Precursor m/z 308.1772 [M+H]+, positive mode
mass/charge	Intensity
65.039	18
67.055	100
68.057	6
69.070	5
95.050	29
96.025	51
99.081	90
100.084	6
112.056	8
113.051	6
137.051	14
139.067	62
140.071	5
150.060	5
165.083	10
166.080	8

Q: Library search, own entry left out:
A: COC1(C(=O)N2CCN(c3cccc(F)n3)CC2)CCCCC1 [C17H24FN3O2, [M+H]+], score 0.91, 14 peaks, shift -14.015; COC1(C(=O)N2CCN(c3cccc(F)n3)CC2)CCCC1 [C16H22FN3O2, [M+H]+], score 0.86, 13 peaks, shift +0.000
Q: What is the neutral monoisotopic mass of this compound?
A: 307.1696
Q: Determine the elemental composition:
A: C16H22FN3O2
Q: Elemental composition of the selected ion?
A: C16H23FN3O2+
Q: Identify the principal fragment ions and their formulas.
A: 165.083 C9H10FN2+; 139.067 C7H8FN2+; 137.051 C7H6FN2+; 99.081 C6H11O+; 96.025 C5H3FN+; 95.050 C6H7O+; 67.055 C5H7+; 65.039 C5H5+
Q: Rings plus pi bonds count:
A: 7
Q: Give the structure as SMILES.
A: COC1(C(=O)N2CCN(c3ccc(F)cn3)CC2)CCCC1
Q: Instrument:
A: Bruker timsTOF Pro 2
Q: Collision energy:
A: 60 eV
Q: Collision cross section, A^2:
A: 167.5
